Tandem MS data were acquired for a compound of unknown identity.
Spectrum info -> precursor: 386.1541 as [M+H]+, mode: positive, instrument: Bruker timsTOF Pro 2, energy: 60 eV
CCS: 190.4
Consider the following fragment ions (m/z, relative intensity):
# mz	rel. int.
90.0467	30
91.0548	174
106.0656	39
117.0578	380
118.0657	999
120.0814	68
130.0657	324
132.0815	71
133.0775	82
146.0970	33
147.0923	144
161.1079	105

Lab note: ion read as [M+H]+, so M = 386.1541 - 1.0073 = 385.1468 Da.
Formula: C20H23N3O3S, +2.1 ppm, RDBE 11 (one of 104 candidates at 10 ppm).
Peak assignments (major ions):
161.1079 C10H13N2+, loss of C10H11NO3S
147.0923 C9H11N2+, loss of C11H13NO3S
133.0775 C8H9N2+, loss of C12H15NO3S
130.0657 C9H8N+, loss of C11H16N2O3S
118.0657 C8H8N+, loss of C12H16N2O3S
117.0578 C8H7N+, loss of C12H17N2O3S
91.0548 C7H7+, loss of C13H17N3O3S; benzyl/tropylium
Answer: C20H23N3O3S, CN1CCN(S(=O)(=O)c2ccc3c(c2)C(C)(C)C(=O)N3)c2ccccc2C1
